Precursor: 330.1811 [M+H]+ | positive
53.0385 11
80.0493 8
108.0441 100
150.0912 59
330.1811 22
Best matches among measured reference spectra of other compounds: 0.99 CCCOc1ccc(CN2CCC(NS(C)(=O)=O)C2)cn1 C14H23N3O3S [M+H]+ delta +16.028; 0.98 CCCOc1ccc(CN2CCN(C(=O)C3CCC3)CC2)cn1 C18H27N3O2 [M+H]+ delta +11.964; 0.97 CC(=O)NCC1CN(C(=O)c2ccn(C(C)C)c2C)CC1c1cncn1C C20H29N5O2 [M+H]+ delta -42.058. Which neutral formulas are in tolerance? C18H23N3O3 (-0.4 ppm), C13H24ClN7O (+2.2 ppm), C11H20FN9O2 (+4.3 ppm); 17 CHNOPSFCl formulas within 5 ppm. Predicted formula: C18H23N3O3. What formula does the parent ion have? C18H24N3O3+. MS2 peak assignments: 150.0912 C9H12NO+, 108.0441 C6H6NO+, 80.0493 C5H6N+, 53.0385 C4H5+. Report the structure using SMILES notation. CCCOc1ccc(CN2CCC(NC(=O)c3ccoc3)C2)cn1. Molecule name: N-{1-[(6-PROPOXYPYRIDIN-3-YL)METHYL]PYRROLIDIN-3-YL}FURAN-3-CARBOXAMIDE. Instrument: Orbitrap ID-X, MSn scans merged into one pseudo-MS2. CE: stepped or merged NCE 20/30/40/60.
